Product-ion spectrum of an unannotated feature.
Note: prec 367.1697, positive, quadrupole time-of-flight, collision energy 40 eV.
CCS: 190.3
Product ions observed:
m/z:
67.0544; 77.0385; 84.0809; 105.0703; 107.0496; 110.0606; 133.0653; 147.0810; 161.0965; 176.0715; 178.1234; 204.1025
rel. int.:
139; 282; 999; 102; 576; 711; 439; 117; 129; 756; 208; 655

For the [M+H]+ case the neutral comes to 367.1697 - 1.0073 = 366.1624 Da.
Taking C18H26N2O4S from the 74 candidates at 10 ppm (+3.0 ppm error, RDBE 7).
Given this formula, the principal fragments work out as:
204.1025 C12H14NO2+, loss of C6H13NO2S
176.0715 C10H10NO2+, loss of C8H17NO2S
110.0606 C6H8NO+, loss of C12H19NO3S
107.0496 C7H7O+, loss of C11H20N2O3S
84.0809 C5H10N+, loss of C13H17NO4S; tetrahydropyridinium (piperidine type)
Rough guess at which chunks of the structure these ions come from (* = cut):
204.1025 *C(=O)N1CCC(Oc2ccccc2)CC1
107.0496 *C(*)Oc1ccccc1
Answer: N-{[1-(methanesulfonylmethyl)cyclopropyl]methyl}-4-phenoxypiperidine-1-carboxamide; C18H26N2O4S; CS(=O)(=O)CC1(CNC(=O)N2CCC(Oc3ccccc3)CC2)CC1
